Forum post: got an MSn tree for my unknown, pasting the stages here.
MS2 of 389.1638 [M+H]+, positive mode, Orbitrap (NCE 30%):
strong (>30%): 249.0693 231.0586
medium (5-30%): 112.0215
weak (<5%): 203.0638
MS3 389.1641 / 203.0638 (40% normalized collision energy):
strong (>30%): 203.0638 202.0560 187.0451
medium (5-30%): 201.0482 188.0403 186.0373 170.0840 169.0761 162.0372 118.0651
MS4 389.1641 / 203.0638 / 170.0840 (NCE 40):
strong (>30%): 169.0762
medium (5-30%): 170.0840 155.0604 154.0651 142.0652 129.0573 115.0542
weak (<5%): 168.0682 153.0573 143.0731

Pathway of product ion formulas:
C19H25N4O3S+, minus C8H14N2O3 gives C11H11N2S+, minus HS gives C11H10N2+
Neutral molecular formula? C19H24N4O3S. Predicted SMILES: COCC(=O)N1CCN(C(=O)c2cccc(NCc3nc(C)cs3)c2)CC1.
